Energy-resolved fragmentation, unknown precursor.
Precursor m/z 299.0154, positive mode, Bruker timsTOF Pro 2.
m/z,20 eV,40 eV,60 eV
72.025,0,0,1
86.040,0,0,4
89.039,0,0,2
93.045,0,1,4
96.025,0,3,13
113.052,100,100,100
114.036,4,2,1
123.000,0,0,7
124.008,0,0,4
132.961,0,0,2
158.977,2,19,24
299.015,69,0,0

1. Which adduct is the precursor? [M+H]+
2. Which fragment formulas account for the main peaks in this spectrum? 113.052 C5H6FN2+; 96.025 C5H3FN+
3. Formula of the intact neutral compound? C13H9Cl2FN2O
4. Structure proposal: c1c(CC(=O)Nc2ccncc2F)ccc(Cl)c1Cl
